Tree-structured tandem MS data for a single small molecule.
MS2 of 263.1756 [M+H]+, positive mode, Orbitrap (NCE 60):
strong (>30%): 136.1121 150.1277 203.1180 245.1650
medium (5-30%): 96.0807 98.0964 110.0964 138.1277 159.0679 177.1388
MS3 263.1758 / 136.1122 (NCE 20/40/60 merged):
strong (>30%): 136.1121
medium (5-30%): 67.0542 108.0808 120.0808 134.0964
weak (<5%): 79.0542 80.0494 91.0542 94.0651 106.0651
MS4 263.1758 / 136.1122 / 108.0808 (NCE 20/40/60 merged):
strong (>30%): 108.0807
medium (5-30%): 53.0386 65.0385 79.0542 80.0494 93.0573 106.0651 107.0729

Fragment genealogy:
C15H23N2O2+, minus C6H9NO2 gives C9H14N+, minus C2H4 gives C7H10N+
FORMULA	C15H22N2O2
NP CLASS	Alkaloids / Lysine alkaloids / Quinolizidine alkaloids
NAME	Oxysophocarpine
SMILES	C1CC[N+]2([O-])CCCC3CN4C(=O)C=CCC4C1C32
